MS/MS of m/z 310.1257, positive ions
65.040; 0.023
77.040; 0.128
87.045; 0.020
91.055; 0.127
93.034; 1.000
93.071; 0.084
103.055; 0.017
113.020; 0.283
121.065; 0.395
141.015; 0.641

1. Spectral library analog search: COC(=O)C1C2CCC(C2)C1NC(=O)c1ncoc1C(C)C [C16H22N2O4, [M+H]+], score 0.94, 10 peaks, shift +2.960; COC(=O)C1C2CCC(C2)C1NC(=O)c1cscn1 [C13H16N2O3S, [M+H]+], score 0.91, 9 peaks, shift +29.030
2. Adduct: [M+H]+
3. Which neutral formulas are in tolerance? C11H20F5NOS (-0.5 ppm), C11H21ClFN5S (-1.9 ppm), C16H17F2NO3 (+2.5 ppm), C12H24NO4PS (+6.7 ppm), C14H17ClFN5 (+9.0 ppm); 33 CHNOPSFCl formulas within 10 ppm
4. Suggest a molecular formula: C16H17F2NO3
5. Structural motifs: ester, amide, methoxy, benzene ring, aryl fluoride
6. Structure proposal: COC(=O)C1C2CCC(C2)C1NC(=O)c1c(F)cccc1F
7. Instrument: Bruker timsTOF Pro 2
8. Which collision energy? 60 eV
9. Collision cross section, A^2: 163.3
